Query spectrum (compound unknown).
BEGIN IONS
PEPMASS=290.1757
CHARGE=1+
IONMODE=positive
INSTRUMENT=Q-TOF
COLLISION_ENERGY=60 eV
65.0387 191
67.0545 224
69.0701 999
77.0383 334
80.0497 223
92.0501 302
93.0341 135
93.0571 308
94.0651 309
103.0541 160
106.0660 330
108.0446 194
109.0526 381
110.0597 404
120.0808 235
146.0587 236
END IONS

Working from [M+H]+: M = 290.1757 - 1.0073 = 289.1684 Da.
Formula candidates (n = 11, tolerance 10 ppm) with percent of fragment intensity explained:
C10H23N7OS -0.2 ppm, 92%
C17H23NO3 +2.2 ppm, 100%
C11H24N5O2P +5.7 ppm, 97%
C15H20FN5 -6.4 ppm, 90%
C10H20FN7O2 +7.5 ppm, 97%
Most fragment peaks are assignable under C17H23NO3, so it is kept (+2.2 ppm, RDBE 7).
Annotated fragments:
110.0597 C6H8NO+, loss of C11H16O2
109.0526 C6H7NO+, loss of C11H17O2
106.0660 C7H8N+, loss of C10H16O3
77.0383 C6H5+, loss of C11H19NO3; phenyl
69.0701 C5H9+, loss of C12H15NO3
Substructure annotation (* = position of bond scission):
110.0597 *NC(=O)C1CCCC1
109.0526 *Nc1ccc(O*)cc1
77.0383 *c1ccc(*)cc1
69.0701 *C1CCCC1
Result: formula C17H23NO3, SMILES O=C(Nc1ccc(OCC2CCCO2)cc1)C1CCCC1
